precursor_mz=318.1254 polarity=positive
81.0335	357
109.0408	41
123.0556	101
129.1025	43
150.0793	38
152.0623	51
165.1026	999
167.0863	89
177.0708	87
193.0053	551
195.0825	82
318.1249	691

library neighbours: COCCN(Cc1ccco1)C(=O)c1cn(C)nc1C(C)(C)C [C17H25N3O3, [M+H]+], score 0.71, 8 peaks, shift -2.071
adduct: [M+Na]+
candidate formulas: C14H21N3O2S (+2.5 ppm), C19H18FNO (-3.6 ppm), C11H19F2N3O4 (+6.2 ppm), C16H19F2NO2 (-7.5 ppm); 22 CHNOPSFCl formulas within 10 ppm
formula: C14H21N3O2S
smiles: COCc1csc(NC(=O)N2CCCC2C2CCC2)n1
name: 2-cyclobutyl-N-[4-(methoxymethyl)-1,3-thiazol-2-yl]pyrrolidine-1-carboxamide
instrument: Bruker timsTOF Pro 2
collision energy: 20/40/60 eV combined
ccs: 175.7
